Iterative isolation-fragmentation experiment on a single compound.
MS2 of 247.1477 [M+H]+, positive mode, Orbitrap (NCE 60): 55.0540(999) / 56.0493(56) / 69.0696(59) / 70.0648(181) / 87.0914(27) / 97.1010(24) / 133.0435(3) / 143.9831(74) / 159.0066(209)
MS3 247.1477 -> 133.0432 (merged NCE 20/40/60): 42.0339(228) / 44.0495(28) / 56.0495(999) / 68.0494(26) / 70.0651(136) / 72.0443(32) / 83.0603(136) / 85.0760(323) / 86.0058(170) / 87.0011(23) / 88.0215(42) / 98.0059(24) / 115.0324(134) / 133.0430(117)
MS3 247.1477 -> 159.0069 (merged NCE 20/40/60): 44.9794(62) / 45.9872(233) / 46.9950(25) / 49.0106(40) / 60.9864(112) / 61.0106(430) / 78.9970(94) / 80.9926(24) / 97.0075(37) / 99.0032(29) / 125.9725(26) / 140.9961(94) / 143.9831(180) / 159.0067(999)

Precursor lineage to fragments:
C11H23N2O2S+ -(C7H14O)-> C4H9N2OS+
1. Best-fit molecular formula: C11H22N2O2S
2. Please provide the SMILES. NC1CCN(S(=O)(=O)CC2CCCCC2)C1
